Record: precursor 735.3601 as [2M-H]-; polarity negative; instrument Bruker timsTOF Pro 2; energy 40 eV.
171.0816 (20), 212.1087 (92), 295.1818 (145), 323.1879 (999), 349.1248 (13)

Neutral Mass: 368.1848
Formula: C20H24N4O3
Fragments: 323.1879 C19H23N4O-; 212.1087 C14H14NO-
Groups: carboxylic acid, amide, benzene ring, piperidine
Smiles: Cc1ccc(C2CC2C(=O)N2CCCC(n3cc(C(=O)O)nn3)C2)cc1C
